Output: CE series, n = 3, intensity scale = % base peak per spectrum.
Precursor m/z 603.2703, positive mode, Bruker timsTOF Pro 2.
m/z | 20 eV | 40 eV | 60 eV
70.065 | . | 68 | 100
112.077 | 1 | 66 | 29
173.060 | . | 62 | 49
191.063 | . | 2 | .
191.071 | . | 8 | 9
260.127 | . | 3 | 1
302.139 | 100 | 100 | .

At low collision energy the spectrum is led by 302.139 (C17H20NO4+); at high energy, 70.065 (C4H8N+) takes over.
Q: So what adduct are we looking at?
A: [2M+H]+
Q: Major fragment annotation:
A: 302.139 C17H20NO4+, 173.060 C11H9O2+, 112.077 C6H10NO+, 70.065 C4H8N+
Q: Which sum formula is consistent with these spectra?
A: C17H19NO4
Q: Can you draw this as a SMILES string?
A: CC(=O)N1CCC(OC(=O)c2cc3cc(C)c(C)cc3o2)C1
